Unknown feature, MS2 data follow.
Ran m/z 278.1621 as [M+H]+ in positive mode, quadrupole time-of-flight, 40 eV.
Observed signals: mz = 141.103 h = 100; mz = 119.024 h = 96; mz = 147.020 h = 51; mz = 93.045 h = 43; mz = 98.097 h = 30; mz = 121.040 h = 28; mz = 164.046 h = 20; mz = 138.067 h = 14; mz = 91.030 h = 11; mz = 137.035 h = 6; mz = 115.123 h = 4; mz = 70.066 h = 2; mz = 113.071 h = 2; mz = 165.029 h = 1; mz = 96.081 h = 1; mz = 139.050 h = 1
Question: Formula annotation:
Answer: C13H19N5O2
Question: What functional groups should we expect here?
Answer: amide, tertiary amine, urea, pyridine, piperidine
Question: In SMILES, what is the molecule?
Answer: CN1CCC(NC(=O)Nc2cccc(C(N)=O)n2)CC1
